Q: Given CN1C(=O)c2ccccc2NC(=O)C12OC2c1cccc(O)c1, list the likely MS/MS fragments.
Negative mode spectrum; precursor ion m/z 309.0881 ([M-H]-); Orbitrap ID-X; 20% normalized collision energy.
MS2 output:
strong (>30%): 121.0297 159.0565 175.0513
medium (5-30%): 41.9985 137.0246 177.0669 224.0712 238.0868 252.0659 266.0813 309.0869
weak (<5%): 102.0350 133.0297 187.0511 203.0457 265.0990
